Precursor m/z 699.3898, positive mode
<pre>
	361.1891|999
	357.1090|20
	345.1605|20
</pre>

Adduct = [2M+Na]+
Formula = C21H26N2O2
Fragments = 361.1891 C21H26N2NaO2+
Rdbe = 10
Instrument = Bruker timsTOF Pro 2
Collision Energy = 20/40/60 eV combined
Ccs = 266.1
